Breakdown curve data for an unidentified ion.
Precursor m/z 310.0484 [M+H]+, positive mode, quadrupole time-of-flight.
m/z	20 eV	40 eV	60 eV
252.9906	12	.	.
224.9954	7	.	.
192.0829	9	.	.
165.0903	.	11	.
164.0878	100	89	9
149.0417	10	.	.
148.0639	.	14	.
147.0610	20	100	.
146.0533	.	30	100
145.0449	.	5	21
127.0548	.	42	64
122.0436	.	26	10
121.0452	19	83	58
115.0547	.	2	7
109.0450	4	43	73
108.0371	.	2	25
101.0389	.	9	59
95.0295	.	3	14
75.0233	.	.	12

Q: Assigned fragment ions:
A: 252.9906 C10H6FN2OS2+; 164.0878 C10H11FN+; 121.0452 C8H6F+; 109.0450 C7H6F+; 108.0371 C7H5F+; 95.0295 C6H4F+; 75.0233 C6H3+
Q: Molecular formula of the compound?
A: C13H12FN3OS2
Q: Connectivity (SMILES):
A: C1CC1NC(=O)C(Sc1nncs1)c1ccc(F)cc1
Q: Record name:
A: N-cyclopropyl-2-(4-fluorophenyl)-2-(1,3,4-thiadiazol-2-ylsulfanyl)acetamide
